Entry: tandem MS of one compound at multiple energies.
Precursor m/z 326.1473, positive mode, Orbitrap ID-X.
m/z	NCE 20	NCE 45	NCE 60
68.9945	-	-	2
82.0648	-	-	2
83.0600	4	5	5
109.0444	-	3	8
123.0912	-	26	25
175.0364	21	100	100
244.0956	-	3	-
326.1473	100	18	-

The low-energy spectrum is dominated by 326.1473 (C16H19F3N3O+), the high-energy spectrum by 175.0364 (C8H6F3O+).
1. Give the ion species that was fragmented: [M+H]+
2. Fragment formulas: 175.0364 C8H6F3O+, 123.0912 C7H11N2+
3. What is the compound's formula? C16H18F3N3O
4. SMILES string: FC(F)(F)Oc1ccc(CN2CC(Cn3ccnc3C)C2)cc1
